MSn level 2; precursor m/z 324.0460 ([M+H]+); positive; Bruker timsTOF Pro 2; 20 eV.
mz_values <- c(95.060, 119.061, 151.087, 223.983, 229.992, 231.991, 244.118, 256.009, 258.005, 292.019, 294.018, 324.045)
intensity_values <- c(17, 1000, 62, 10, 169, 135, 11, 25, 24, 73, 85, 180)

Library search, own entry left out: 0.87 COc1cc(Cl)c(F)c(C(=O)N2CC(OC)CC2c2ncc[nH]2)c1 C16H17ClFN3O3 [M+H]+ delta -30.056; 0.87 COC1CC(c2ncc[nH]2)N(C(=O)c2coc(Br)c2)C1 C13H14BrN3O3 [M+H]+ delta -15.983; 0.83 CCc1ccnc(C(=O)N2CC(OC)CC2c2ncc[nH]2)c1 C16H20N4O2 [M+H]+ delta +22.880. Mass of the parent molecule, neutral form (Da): 323.0382. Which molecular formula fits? C12H14BrN5O. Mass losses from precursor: CH4O (methanol) to 292.019. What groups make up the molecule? methoxy, pyrrolidine, imidazole, pyrimidine, aryl bromide. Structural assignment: COC1CC(c2ncc[nH]2)N(c2ncncc2Br)C1.
